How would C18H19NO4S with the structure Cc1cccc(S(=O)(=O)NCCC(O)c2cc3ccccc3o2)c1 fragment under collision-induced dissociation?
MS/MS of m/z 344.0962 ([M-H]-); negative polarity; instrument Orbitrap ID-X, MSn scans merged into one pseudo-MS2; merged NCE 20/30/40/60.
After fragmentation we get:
#mz|height|Ion
43.019|0.43|C2H3O-
61.971|0.18|NOS-
78.973|0.30|HNO2S-
79.981|0.19|H2NO2S-
106.066|0.59|
117.035|0.37|C8H5O-
119.050|0.43|C8H7O-
133.066|0.20|C9H9O-
161.061|0.77|C10H9O2-
170.028|1.00|C7H8NO2S-
226.054|0.29|C10H12NO3S-
344.097|0.37|C18H18NO4S-
